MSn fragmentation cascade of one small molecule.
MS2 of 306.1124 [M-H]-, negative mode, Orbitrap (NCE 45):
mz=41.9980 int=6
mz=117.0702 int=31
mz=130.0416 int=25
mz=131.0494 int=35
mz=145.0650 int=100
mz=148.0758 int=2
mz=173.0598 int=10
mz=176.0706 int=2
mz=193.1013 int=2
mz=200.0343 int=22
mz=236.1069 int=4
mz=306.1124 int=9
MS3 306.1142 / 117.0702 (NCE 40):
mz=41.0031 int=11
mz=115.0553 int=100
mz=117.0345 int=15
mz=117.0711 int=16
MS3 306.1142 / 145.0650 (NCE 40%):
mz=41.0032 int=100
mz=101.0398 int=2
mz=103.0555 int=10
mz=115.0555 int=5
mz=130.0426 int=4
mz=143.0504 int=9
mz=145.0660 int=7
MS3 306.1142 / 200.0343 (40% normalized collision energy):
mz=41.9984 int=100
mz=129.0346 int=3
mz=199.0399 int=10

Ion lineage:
C19H16NO3-, minus C10H7NO3 gives C9H9-
C19H16NO3-, minus C9H7NO2 gives C10H9O-
C19H16NO3-, minus C8H10 gives C11H6NO3-
Proposed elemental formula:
C19H17NO3
Inferred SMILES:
CC(=O)C1=C(O)C(=O)N(Cc2ccccc2)C1c1ccccc1
